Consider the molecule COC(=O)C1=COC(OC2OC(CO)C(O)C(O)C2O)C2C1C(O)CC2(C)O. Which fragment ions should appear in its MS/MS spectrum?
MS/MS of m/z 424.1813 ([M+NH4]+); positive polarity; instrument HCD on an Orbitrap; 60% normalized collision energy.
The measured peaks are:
strong (>30%): 121.0646 149.0596 177.0543
medium (5-30%): 45.0334 93.0696 159.0438
